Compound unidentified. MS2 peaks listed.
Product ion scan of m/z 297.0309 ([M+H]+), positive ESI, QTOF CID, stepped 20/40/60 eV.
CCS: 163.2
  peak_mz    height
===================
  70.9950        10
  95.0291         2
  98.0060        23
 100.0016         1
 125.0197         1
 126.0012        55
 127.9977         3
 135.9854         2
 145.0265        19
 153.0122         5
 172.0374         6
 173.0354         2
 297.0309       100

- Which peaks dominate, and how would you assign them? 153.0122 C6H5N2OS+, 145.0265 C7H4F3+
- What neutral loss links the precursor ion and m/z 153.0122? C7H3F3
- What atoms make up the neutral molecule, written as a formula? C13H7F3N2OS
- How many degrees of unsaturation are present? 10
- Structural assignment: FC(F)(F)c1cccc(Oc2ncnc3ccsc23)c1
